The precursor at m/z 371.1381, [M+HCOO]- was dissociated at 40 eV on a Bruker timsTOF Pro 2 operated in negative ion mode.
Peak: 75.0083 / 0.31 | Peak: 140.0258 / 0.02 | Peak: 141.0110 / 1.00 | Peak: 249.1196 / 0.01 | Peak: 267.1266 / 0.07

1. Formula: C16H23ClN2O3
2. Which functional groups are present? amide; alcohol; tertiary amine; benzene ring; piperidine; aryl chloride
3. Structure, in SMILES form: Cc1cc(OCC(=O)NCC2(O)CCN(C)CC2)ccc1Cl
4. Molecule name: 2-(4-chloro-3-methylphenoxy)-N-[(4-hydroxy-1-methylpiperidin-4-yl)methyl]acetamide
